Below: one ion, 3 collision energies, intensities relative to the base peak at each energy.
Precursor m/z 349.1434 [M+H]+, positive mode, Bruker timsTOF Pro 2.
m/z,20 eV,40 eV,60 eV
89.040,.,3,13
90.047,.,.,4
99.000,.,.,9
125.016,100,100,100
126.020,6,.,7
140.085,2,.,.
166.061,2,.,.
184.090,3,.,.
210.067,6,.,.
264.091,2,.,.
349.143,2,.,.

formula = C17H21ClN4O2
smiles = CC(C)N(Cc1cccc(Cl)c1)C(=O)NCc1nc(C2CC2)no1
